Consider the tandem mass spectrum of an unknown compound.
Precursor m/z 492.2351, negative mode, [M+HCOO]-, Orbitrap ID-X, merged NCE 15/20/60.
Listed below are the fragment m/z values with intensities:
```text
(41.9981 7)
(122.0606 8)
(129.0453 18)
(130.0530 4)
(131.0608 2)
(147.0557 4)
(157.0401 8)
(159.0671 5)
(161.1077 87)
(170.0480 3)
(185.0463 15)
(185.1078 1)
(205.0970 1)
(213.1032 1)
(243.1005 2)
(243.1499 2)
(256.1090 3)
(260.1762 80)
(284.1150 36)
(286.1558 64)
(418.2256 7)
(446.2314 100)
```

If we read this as [M+HCOO]-, the neutral should be 492.2351 - 44.9982 = 447.2369 Da.
Accurate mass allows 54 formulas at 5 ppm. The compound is C24H29N7O2 (-3.1 ppm, 14 rings plus double bonds).
Given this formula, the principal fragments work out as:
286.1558 C16H20N3O2-, loss of C9H10N4O2
284.1150 C14H14N5O2-, loss of C11H16N2O2
260.1762 C15H22N3O-, loss of C10H8N4O3
161.1077 C10H13N2-, loss of C15H17N5O4
129.0453 C8H5N2-, loss of C17H25N5O4
The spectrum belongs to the C24H29N7O2 compound CCCC(NC(=O)Cc1ccc(-n2cnnn2)cc1)C(=O)Nc1cccc(N2CCCC2)c1.
